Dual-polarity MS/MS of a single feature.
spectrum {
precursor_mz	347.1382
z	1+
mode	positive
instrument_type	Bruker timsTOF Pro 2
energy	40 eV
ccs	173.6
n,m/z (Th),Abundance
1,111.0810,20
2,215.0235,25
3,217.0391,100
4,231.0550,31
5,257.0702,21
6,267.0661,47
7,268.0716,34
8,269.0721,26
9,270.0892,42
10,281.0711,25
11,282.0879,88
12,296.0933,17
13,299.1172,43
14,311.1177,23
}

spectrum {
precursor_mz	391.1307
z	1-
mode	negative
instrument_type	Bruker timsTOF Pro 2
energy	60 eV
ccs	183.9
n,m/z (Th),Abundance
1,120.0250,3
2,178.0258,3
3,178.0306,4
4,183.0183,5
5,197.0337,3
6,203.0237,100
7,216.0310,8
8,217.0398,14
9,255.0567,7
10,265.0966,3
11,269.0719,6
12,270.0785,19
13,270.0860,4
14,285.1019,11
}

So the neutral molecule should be 346.1309 from 347.1382 as [M+H]+; 346.1325 from 391.1307 as [M+HCOO]-.
Formula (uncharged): C16H18F4N2O2
Identify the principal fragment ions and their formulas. from the [M+H]+ precursor, 311.1177 C16H15F4N2+; 299.1172 C15H15F4N2+; 282.0879 C15H12F4N+; 270.0892 C14H12F4N+; 257.0702 C12H9F4N2+
What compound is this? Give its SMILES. CC1(CO)CN(c2cc(C(F)(F)F)c(F)cc2C#N)CC1(C)CO
